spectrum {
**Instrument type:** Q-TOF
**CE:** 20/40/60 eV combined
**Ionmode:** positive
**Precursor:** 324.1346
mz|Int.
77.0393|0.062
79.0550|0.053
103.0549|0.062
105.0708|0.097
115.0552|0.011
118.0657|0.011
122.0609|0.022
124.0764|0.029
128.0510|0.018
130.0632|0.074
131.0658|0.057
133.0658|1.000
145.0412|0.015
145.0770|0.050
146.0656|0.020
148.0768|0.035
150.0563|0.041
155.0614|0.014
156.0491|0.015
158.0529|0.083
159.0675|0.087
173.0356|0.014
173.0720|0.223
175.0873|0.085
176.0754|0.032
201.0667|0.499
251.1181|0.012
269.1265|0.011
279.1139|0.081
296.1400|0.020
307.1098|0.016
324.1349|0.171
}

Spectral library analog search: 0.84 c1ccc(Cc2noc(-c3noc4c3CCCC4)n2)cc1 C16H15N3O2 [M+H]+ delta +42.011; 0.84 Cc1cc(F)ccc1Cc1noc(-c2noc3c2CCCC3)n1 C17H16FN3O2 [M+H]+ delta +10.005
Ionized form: [M+H]+
Which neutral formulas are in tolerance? C18H17N3O3 (+1.0 ppm), C7H20ClF2N7O3 (-3.4 ppm), C14H21F3NO2P (+3.5 ppm); 44 CHNOPSFCl formulas within 10 ppm
Q: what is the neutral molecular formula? C18H17N3O3
Propose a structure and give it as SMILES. c1cc2c(cc1Cc1noc(-c3noc4c3CCCC4)n1)CCO2
